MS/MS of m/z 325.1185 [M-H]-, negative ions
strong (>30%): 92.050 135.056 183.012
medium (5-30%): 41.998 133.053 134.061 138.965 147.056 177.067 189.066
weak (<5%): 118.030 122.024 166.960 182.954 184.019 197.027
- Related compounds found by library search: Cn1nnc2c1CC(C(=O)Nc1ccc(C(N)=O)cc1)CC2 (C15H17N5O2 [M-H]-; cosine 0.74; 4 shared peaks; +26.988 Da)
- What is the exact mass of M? 326.1267
- Formula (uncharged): C18H18N2O4
- Identify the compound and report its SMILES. CC(=O)Nc1ccc(C(=O)NCCc2ccc(C(=O)O)cc2)cc1
- Which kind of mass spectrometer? Orbitrap ID-X
- Which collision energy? NCE 60
